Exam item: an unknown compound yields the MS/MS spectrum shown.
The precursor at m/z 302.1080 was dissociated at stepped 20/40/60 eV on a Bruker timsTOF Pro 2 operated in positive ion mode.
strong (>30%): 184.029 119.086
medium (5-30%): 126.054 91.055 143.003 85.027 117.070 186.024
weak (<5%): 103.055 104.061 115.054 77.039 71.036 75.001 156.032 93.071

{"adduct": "[M+H]+", "formula": "C14H15N5OS", "groups": "thioether; benzene ring", "smiles": "Cc1cccc(C(C)Sc2nnc3nc(O)c(C)nn23)c1"}
